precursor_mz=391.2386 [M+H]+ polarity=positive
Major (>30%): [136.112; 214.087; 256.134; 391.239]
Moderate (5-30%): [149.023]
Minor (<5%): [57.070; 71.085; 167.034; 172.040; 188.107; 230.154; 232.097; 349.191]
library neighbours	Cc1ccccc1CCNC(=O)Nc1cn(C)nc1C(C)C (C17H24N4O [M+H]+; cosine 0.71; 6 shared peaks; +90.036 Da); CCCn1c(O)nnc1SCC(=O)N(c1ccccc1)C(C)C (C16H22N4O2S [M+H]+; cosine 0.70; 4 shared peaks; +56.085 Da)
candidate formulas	C12H29F3N8O3 (-0.4 ppm), C25H30N2O2 (+1.5 ppm), C17H31F5N2O2 (+1.9 ppm); 24 CHNOPSFCl formulas within 5 ppm
formula	C25H30N2O2
fragments	349.191 C22H25N2O2+, 256.134 C16H18NO2+, 214.087 C13H12NO2+, 136.112 C9H14N+
class	Phenylpropanoids and polyketides > Cinnamic acids and derivatives > Hydroxycinnamic acids and derivatives
smiles	CC(C)c1cc(C=C(C#N)C(=O)NCCCc2ccccc2)cc(C(C)C)c1O
instrument	Orbitrap ID-X
collision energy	20% (normalized)
